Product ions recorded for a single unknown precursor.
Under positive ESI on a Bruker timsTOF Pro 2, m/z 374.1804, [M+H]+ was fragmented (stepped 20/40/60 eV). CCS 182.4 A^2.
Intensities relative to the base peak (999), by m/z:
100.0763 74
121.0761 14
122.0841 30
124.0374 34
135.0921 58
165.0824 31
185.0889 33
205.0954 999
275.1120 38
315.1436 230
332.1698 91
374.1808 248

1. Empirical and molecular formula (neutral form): C16H22F3N5O2
2. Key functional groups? amide, pyrazole, trifluoromethyl
3. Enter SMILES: c1(C(C)(C)NC(C)=O)noc(C(C)c2c(C)nn(CC(F)(F)F)c2C)n1
